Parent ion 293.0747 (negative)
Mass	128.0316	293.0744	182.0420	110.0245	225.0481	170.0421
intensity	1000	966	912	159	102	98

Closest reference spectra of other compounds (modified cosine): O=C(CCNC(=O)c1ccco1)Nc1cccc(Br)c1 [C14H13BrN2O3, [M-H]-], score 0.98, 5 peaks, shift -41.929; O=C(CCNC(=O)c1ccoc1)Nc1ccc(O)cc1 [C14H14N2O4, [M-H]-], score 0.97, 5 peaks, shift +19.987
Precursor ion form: [M-H]-
Formulas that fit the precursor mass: C6H14ClF3N6O2 (+0.3 ppm), C14H12F2N2O3 (+1.3 ppm), C7H9F3N8O2 (+6.5 ppm), C7H15FN8S2 (-8.6 ppm); 51 CHNOPSFCl formulas within 10 ppm
Suggest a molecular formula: C14H12F2N2O3
Elemental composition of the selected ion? C14H11F2N2O3-
What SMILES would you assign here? O=C(CCNC(=O)c1ccco1)Nc1ccc(F)c(F)c1
Instrument: Bruker timsTOF Pro 2
Energy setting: 20 eV
CCS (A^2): 163.7
